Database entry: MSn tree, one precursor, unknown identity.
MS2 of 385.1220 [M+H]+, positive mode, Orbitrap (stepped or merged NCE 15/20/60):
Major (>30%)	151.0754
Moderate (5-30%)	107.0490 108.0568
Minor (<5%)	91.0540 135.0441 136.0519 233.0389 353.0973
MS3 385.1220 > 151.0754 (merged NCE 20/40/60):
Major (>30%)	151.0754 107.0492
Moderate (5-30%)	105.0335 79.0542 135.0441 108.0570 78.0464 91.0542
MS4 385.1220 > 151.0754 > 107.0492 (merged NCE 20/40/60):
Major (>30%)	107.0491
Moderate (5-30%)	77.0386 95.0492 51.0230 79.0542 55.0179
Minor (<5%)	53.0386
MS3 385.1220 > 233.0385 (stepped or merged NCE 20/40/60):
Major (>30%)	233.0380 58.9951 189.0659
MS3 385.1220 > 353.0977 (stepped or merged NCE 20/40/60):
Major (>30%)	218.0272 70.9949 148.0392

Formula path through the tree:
C20H21N2O4S+ -(C11H10N2O2S)-> C9H11O2+ -(C2H4O)-> C7H7O+
C20H21N2O4S+ -(CH4O)-> C19H17N2O3S+
Proposed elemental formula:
C20H20N2O4S
Propose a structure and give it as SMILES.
COc1ccc(CNCc2csc(-c3ccc4c(c3)OCO4)n2)cc1OC
